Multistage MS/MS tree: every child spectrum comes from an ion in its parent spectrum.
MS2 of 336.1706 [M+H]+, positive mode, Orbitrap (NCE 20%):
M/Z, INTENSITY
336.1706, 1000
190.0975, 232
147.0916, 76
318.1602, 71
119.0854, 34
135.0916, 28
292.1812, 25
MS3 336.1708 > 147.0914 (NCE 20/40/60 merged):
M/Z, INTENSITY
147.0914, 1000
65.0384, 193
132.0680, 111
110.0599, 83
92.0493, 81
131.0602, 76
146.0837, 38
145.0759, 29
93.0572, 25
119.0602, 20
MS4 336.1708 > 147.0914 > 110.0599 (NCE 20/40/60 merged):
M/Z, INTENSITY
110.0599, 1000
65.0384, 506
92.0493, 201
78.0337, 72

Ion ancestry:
C20H22N3O2+ -(C11H11NO2)-> C9H11N2+
formula	C20H21N3O2
smiles	CCC(C(=O)Nc1c(C)nc2ccc(C)cn2c1=O)c1ccccc1
